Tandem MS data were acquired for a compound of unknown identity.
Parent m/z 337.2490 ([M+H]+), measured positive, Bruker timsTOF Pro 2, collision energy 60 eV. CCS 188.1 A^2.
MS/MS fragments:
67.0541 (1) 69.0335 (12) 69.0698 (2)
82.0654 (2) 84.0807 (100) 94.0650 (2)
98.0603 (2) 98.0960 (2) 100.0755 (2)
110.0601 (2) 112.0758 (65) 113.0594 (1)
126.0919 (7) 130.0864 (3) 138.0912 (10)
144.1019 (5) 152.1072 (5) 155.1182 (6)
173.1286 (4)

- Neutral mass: 336.2413
- Can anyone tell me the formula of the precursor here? C19H33N2O3+
- Assign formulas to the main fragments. 138.0912 C8H12NO+; 126.0919 C7H12NO+; 112.0758 C6H10NO+; 84.0807 C5H10N+; 69.0335 C4H5O+
- Ion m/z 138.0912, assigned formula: C8H12NO+
- Loss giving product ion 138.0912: C11H21NO2
- Which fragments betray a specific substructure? 84.0807 = tetrahydropyridinium (piperidine type)
- From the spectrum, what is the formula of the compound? C19H32N2O3
- double_bond_equivalents: 5
- Identify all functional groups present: amide; piperidine
- Inferred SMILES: O=C(NCCOC1CCCCCC1)C1CCCN(C(=O)C2CC2)C1
